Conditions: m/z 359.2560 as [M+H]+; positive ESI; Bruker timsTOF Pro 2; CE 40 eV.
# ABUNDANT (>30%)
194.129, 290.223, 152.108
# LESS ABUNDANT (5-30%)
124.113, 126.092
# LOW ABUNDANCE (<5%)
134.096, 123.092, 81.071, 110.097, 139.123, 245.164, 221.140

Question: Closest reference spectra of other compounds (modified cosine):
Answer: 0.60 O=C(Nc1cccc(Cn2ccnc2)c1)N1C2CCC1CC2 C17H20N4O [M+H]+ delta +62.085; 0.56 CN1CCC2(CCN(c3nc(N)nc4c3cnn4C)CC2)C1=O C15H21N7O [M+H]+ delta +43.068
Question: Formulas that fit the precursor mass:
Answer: C19H30N6O (+1.7 ppm), C18H34N2O5 (+5.4 ppm), C20H35FO4 (-9.0 ppm); 19 CHNOPSFCl formulas within 10 ppm
Question: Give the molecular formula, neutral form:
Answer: C19H30N6O
Question: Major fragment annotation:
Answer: 290.223 C17H28N3O+, 194.129 C10H16N3O+, 124.113 C8H14N+, 123.092 C7H11N2+, 81.071 C6H9+
Question: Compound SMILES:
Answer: c1ncn(CCN2CCCC(Cc3nc(C4CCCCCC4)no3)C2)n1
